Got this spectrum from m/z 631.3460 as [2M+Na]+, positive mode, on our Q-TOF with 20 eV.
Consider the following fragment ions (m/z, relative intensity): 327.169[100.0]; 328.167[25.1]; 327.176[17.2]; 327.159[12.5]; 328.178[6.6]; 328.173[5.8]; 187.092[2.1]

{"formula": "C17H24N2O3"}
